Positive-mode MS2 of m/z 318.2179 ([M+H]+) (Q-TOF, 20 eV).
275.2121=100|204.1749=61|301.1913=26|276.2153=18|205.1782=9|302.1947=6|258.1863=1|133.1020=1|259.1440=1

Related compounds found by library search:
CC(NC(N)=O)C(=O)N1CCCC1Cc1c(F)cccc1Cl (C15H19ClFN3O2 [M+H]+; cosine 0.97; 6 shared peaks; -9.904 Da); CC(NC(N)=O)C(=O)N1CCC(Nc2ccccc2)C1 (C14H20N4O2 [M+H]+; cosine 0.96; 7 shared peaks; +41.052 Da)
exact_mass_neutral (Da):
317.2103
Formula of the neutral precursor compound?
C18H27N3O2
Calculated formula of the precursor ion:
C18H28N3O2+
SMILES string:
CC(NC(N)=O)C(=O)N1CCC(Cc2ccc(C(C)C)cc2)C1
